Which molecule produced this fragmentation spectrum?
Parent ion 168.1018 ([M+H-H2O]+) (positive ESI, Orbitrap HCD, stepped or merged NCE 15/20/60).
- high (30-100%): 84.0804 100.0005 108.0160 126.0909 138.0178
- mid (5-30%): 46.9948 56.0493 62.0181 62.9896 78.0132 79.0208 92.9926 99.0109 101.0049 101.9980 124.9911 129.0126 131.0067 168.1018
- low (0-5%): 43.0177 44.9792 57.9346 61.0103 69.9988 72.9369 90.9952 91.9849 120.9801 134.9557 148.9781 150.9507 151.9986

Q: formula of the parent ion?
C9H14NO2+
Label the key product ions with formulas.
126.0909 C7H12NO+; 84.0804 C5H10N+; 56.0493 C3H6N+; 43.0177 C2H3O+
Looking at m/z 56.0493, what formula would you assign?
C3H6N+
What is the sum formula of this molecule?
C9H15NO3
Rings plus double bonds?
3
Propose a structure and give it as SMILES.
CC(=O)N1CCCCC1CC(=O)O
So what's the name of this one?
1-Acetyl-2-piperidineacetic Acid
